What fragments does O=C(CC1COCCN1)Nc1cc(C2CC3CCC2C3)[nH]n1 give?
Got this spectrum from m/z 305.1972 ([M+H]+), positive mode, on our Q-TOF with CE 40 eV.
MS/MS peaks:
#mz  relative abundance (%)  label
86.060  12  C4H8NO+
95.086  4  C7H11+
126.067  2  C5H8N3O+
178.135  20  C10H16N3+
202.135  100  C12H16N3+
220.145  46  C12H18N3O+
244.145  2  C14H18N3O+
CCS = 183.2
